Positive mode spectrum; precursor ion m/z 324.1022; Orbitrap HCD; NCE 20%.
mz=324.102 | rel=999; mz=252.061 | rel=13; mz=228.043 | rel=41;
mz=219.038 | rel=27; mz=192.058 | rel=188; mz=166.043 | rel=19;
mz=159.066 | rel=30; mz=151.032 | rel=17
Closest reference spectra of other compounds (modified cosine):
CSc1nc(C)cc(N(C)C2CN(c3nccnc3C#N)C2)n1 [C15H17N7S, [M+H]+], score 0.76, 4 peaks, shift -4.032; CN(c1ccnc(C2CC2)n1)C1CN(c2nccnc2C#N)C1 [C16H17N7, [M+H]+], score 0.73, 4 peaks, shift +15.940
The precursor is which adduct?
[M+H]+
Give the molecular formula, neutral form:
C15H13N7S
Can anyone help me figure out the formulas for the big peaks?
192.058 C9H10N3S+; 159.066 C8H7N4+
SMILES:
CN(c1ncnc2ccsc12)C1CN(c2nccnc2C#N)C1
